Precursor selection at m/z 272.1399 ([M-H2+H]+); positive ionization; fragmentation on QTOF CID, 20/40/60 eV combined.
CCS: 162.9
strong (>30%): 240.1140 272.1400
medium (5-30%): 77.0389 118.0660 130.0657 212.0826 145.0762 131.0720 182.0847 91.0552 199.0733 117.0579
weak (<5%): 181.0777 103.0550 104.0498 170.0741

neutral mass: 273.1477
precursor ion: C15H18N3O2+
fragments: 240.1140 C14H14N3O+; 212.0826 C12H10N3O+; 182.0847 C12H10N2+; 131.0720 C9H9N+; 130.0657 C9H8N+; 118.0660 C8H8N+; 91.0552 C7H7+; 77.0389 C6H5+
diagnostic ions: 91.0552 = benzyl/tropylium, 77.0389 = phenyl
formula: C15H19N3O2
rdbe: 8
groups: carboxylic acid, tertiary amine, benzene ring, pyrazole
smiles: CCN(Cc1ccc(C(=O)O)cc1)Cc1cnn(C)c1
name: 4-({ethyl[(1-methyl-1H-pyrazol-4-yl)methyl]amino}methyl)benzoic acid
